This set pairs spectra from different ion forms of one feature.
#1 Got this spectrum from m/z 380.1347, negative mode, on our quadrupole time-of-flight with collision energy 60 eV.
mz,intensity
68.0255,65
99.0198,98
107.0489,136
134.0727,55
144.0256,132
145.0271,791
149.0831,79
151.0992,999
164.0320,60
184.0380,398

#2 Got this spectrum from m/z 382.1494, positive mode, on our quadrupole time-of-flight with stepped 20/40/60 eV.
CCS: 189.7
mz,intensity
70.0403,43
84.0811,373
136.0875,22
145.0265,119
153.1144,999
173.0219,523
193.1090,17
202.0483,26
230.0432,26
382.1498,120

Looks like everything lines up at 381.1420 from 380.1347 as [M-H]-; 381.1421 from 382.1494 as [M+H]+ neutral.
1. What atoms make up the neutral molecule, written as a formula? C17H18F3N5O2
2. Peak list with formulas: from the [M+H]+ precursor, 173.0219 C8H4F3O+; 145.0265 C7H4F3+; 84.0811 C5H10N+; 70.0403 C2H4N3+
3. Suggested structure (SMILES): O=C(NCC(=O)N1CCCCC1c1nc[nH]n1)c1ccc(C(F)(F)F)cc1
4. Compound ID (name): N-{2-oxo-2-[2-(1H-1,2,4-triazol-3-yl)piperidin-1-yl]ethyl}-4-(trifluoromethyl)benzamide
